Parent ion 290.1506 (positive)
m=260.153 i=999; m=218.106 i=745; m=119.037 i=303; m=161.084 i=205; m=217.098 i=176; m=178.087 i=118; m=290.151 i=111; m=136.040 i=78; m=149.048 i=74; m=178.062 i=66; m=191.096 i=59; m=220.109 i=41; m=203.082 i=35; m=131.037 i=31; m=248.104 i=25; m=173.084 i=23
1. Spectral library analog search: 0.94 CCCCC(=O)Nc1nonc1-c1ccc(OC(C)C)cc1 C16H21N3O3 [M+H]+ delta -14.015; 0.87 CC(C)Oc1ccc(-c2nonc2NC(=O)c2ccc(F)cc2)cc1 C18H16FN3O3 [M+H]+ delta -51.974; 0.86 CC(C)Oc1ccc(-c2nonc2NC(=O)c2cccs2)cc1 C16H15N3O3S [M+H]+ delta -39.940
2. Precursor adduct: [M+H]+
3. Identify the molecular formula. C15H19N3O3
4. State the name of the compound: 2-methyl-N-{4-[4-(propan-2-yloxy)phenyl]-1,2,5-oxadiazol-3-yl}propanamide
5. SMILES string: CC(C)Oc1ccc(-c2nonc2NC(=O)C(C)C)cc1
6. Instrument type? Bruker timsTOF Pro 2
7. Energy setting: 20 eV
8. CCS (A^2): 173.1
